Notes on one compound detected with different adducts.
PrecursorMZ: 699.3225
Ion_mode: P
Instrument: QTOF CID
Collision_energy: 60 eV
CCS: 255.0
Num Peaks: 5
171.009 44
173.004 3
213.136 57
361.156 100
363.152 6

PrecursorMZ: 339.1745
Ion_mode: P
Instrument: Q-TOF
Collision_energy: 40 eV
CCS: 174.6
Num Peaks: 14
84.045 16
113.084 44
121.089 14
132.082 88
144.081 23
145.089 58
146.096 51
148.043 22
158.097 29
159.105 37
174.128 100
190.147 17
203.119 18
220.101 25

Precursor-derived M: 338.1666 from 699.3225 as [2M+Na]+; 338.1672 from 339.1745 as [M+H]+.
formula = C17H26N2O3S
fragments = from the [M+H]+ precursor, 174.128 C12H16N+; 146.096 C10H12N+; 145.089 C10H11N+; 132.082 C9H10N+; 113.084 C6H11NO+
smiles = CCCS(=O)(=O)CC(=O)N1Cc2ccccc2N(C)CC1CC
